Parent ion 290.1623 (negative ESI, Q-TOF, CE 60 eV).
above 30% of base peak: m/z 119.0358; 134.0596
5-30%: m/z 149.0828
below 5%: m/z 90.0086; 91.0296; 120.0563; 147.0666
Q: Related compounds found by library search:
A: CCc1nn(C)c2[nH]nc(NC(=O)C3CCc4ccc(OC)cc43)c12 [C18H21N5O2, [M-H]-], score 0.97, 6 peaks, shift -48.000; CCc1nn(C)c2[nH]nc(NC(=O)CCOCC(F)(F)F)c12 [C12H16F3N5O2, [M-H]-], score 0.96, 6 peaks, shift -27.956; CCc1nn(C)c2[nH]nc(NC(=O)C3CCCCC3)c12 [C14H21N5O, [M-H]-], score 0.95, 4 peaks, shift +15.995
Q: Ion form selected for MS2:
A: [M-H]-
Q: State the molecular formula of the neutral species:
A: C14H21N5O2
Q: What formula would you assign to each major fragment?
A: 149.0828 C7H9N4-; 119.0358 C5H3N4-
Q: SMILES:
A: C1CCOC(C)C1C(=O)Nc1n[nH]c2c1c(CC)nn2C
